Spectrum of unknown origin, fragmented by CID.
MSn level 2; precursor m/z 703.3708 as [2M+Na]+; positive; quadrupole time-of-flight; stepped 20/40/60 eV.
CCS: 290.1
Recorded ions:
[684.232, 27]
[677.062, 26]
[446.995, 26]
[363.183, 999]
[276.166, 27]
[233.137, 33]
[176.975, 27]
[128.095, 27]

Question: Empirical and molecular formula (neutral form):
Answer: C19H24N4O2
Question: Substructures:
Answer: amide, lactam, benzene ring, pyrrolidine, imidazole
Question: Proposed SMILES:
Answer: CCn1c(C2CCCN2C(=O)C2CC(=O)N(C)C2)nc2ccccc21
